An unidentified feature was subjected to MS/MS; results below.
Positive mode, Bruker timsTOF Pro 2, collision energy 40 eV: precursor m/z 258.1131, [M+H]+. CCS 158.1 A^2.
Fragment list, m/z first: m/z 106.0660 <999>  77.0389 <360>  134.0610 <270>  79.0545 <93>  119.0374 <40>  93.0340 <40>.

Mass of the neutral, [M+H]+ basis: 258.1131 - 1.0073 = 257.1058 Da
Formula: C15H15NO3, +2.5 ppm, RDBE 9 (one of 19 candidates at 10 ppm).
Peak-by-peak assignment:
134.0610 C8H8NO+, loss of C7H8O2
119.0374 C7H5NO+, loss of C8H11O2
106.0660 C7H8N+, loss of C8H8O3
79.0545 C6H7+, loss of C9H9NO3
77.0389 C6H5+, loss of C9H11NO3; phenyl
All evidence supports C15H15NO3 with the connectivity COc1ccc(OC(=O)N(C)c2ccccc2)cc1.
